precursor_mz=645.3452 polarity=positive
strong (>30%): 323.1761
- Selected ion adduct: [2M+H]+
- Exact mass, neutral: 322.1681
- Formula: C20H22N2O2
- Formula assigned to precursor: C40H45N4O4+
- Instrument: Bruker timsTOF Pro 2
- Which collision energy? 20 eV
- CCS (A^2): 251.7
